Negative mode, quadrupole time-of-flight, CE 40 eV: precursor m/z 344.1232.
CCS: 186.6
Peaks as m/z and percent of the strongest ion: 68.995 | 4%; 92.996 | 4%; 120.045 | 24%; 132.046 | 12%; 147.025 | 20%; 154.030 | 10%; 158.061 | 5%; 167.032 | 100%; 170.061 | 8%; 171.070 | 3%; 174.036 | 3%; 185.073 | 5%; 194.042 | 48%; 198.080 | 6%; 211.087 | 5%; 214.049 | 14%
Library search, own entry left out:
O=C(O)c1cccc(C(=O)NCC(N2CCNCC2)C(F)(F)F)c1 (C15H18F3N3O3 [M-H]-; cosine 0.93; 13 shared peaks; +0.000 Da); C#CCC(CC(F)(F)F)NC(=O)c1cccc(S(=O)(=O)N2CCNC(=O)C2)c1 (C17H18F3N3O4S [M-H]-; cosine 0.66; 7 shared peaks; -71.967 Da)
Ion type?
[M-H]-
exact_mass_neutral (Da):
345.1300
Formula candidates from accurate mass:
C15H18F3N3O3 (+1.3 ppm), C11H28N3O3PS2 (-1.4 ppm), C13H15N9O3 (+2.0 ppm), C13H23F3NO4P (-3.5 ppm), C13H17F6N3O (+8.4 ppm); 67 CHNOPSFCl formulas within 10 ppm
State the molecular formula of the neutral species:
C15H18F3N3O3
Which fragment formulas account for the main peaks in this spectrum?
214.049 C10H7F3NO-, 198.080 C12H10N2O-, 194.042 C10H6F2NO-, 132.046 C8H6NO-, 120.045 C7H6NO-
How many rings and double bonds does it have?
7
Please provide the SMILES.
O=C(O)c1ccc(C(=O)NCC(N2CCNCC2)C(F)(F)F)cc1
